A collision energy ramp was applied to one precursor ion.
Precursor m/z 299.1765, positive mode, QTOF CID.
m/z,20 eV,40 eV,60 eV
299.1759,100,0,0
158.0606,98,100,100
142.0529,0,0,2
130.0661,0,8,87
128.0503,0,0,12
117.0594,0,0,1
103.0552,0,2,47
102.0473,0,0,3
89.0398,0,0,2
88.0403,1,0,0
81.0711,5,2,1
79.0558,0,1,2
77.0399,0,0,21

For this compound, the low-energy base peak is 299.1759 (C18H23N2O2+) and the high-energy base peak is 158.0606 (C10H8NO+).
Question: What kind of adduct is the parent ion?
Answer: [M+H]+
Question: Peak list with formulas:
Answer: 158.0606 C10H8NO+; 130.0661 C9H8N+; 128.0503 C9H6N+; 77.0399 C6H5+
Question: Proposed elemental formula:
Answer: C18H22N2O2
Question: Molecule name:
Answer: 3-(3-cyclobutylmorpholine-4-carbonyl)-1-methyl-1H-indole
Question: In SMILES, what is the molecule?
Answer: Cn1cc(C(=O)N2CCOCC2C2CCC2)c2ccccc21
